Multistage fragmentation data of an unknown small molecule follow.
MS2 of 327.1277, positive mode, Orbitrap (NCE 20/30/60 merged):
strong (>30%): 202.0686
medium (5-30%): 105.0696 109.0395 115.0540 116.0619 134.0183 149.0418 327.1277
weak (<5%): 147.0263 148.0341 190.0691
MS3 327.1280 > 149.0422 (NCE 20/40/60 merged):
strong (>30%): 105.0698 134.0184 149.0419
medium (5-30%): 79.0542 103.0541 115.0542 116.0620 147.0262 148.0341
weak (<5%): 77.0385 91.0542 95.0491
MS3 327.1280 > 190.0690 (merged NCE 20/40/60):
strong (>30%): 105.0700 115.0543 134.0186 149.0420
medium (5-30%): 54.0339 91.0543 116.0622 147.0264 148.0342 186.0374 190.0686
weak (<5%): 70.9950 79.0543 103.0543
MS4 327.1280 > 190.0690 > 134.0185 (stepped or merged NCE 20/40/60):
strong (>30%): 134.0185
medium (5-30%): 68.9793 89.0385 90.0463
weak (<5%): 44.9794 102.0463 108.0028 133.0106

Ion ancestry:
C17H19N4OS+ -(C6H7N3O)-> C11H12NS+
- Precursor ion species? [M+H]+
- Proposed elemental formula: C17H18N4OS
- Please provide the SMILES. Cc1sc(CCNC(=O)c2ccnn2C)nc1-c1ccccc1
